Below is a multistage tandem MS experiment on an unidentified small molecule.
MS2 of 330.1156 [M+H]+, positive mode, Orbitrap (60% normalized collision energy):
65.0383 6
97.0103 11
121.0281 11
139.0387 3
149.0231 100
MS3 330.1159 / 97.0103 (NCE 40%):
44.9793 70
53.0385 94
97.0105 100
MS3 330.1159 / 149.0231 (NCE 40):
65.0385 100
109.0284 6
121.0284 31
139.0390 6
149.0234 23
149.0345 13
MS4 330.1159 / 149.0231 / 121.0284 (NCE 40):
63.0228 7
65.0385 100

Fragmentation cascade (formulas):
C18H20NO3S+, minus C13H15NO3 gives C5H5S+
C18H20NO3S+, minus C10H15NS gives C8H5O3+, minus CO gives C7H5O2+
- Formula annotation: C18H19NO3S
- What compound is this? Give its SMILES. O=C(NCC1(c2ccsc2)CCCC1)c1ccc2c(c1)OCO2
